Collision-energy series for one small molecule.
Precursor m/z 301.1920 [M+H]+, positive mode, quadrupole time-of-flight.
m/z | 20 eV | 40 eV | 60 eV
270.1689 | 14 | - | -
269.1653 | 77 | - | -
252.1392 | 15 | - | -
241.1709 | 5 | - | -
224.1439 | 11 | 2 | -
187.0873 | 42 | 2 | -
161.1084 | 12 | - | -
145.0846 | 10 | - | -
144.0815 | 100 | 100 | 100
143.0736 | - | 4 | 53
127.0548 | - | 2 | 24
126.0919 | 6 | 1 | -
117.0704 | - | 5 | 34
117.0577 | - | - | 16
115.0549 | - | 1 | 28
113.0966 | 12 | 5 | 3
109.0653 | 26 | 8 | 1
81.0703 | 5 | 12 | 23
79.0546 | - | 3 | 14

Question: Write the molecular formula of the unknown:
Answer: C18H24N2O2
Question: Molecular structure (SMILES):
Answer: C1CCCC(OC)(C(=O)NCCc2c[nH]c3ccccc23)C1
